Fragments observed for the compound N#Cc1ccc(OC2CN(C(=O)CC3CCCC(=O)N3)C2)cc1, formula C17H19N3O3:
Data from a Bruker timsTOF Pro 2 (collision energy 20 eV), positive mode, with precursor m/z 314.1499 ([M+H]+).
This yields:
98.060:53 140.071:10 175.087:17 217.098:51 314.150:100
